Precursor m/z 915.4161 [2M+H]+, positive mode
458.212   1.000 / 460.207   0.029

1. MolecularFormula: C24H31N3O4S
2. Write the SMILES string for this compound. CC1CN(C(=O)c2cccc(S(=O)(=O)N3CCN(Cc4ccccc4)CC3)c2)CC(C)O1
3. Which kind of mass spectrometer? Bruker timsTOF Pro 2
4. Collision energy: 40 eV
5. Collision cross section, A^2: 293.4
